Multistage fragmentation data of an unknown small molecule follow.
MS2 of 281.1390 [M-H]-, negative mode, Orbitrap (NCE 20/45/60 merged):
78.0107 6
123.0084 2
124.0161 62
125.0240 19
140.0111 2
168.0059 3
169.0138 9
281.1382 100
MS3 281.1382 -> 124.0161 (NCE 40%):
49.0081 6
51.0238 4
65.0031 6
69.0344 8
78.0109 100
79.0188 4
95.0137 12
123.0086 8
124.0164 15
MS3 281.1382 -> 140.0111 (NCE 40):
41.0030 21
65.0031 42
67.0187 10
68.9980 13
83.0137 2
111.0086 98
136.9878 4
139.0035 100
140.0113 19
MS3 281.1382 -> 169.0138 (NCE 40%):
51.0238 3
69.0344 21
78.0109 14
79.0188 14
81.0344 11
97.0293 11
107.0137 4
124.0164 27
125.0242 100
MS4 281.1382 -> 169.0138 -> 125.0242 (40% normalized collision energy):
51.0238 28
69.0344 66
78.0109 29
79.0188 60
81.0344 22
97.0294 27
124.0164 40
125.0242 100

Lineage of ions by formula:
C15H21O5- -(C9H17O2)-> C6H4O3-
C15H21O5- -(C9H17O)-> C6H4O4-
C15H21O5- -(C8H16)-> C7H5O5- -(CO2)-> C6H5O3-
formula: C15H22O5
smiles: CCCCCCCCOC(=O)c1cc(O)c(O)c(O)c1
name: Octyl gallate
